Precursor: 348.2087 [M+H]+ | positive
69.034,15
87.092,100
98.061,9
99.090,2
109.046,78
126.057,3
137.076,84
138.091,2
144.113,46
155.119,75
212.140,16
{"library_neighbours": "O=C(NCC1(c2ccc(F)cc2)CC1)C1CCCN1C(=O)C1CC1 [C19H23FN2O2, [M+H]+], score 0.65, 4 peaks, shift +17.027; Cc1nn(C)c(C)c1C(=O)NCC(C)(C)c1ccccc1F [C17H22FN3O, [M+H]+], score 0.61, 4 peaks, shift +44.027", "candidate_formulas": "C11H28ClF2N7O (+0.7 ppm), C19H26FN3O2 (+1.5 ppm), C19H29N3OS (-4.9 ppm), C14H24F3N7 (-8.9 ppm); 28 CHNOPSFCl formulas within 10 ppm", "formula": "C19H26FN3O2", "precursor_ion": "C19H27FN3O2+", "fragments": "137.076 C9H10F+, 109.046 C7H6F+, 87.092 C4H11N2+", "smiles": "c1ccc(C(C)(C)NCC(=O)N2CCN(C(=O)C3CC3)CC2)cc1F", "instrument": "Bruker timsTOF Pro 2", "collision_energy": "40 eV", "ccs": "178.6"}
